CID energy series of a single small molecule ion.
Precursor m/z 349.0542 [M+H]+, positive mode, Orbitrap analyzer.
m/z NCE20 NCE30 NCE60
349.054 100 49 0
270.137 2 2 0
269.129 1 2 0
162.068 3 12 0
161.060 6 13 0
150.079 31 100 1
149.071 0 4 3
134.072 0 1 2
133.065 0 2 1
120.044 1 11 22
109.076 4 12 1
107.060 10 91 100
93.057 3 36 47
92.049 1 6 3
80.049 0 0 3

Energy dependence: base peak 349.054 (C16H18BrN2O2+) at low CE -> 107.060 (C6H7N2+) at high CE.
Deduce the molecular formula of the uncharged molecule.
C16H17BrN2O2
Annotated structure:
n1cccc(CNC(=O)COc2c(C)cc(C)cc2Br)c1
